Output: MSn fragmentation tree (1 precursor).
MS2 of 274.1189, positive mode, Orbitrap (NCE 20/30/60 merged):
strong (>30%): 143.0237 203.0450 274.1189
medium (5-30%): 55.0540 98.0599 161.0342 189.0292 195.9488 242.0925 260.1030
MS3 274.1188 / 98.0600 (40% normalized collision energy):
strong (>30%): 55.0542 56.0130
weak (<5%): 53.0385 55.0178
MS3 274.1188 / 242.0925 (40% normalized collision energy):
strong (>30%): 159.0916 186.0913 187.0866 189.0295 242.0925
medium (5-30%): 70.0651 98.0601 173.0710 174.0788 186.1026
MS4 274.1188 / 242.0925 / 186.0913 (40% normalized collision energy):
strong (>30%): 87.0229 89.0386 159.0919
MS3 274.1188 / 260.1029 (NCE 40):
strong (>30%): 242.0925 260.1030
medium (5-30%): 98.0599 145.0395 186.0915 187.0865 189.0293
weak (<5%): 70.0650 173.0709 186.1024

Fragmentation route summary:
C14H16N3O3+, minus C9H8N2O2 gives C5H8NO+
C14H16N3O3+, minus CH4O gives C13H12N3O2+, minus CN2O gives C12H12NO+
C14H16N3O3+, minus CH2 gives C13H14N3O3+
Q: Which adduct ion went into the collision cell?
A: [M+H]+
Q: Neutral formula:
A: C14H15N3O3
Q: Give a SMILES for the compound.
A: COC(=O)c1n[nH]c2ccc(C(=O)N3CCCC3)cc12
